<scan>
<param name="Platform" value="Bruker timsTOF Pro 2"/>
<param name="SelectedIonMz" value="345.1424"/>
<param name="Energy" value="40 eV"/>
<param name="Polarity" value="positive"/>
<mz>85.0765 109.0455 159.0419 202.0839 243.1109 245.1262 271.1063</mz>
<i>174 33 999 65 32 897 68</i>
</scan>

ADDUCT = [M+H]+
NEUTRAL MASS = 344.1348
FORMULA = C16H19F3N2O3
SMILES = CC(C(=O)O)C(=O)N1CCN(Cc2ccc(C(F)(F)F)cc2)CC1
